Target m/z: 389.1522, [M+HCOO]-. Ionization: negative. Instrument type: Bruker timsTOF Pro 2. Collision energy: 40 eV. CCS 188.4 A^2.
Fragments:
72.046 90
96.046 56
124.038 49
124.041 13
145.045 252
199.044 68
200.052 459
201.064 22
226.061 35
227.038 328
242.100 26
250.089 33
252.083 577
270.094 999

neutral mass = 344.1536
precursor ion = C20H22FN2O5-
fragments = 270.094 C16H13FNO2-, 252.083 C16H11FNO-, 200.052 C12H7FNO-
formula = C19H21FN2O3
rdbe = 10
groups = amide; alcohol; benzene ring; piperidine; aryl fluoride
smiles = CNC(=O)CC1(O)CCCN(C(=O)c2ccc(F)c3ccccc23)C1
name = 2-[1-(4-fluoronaphthalene-1-carbonyl)-3-hydroxypiperidin-3-yl]-N-methylacetamide
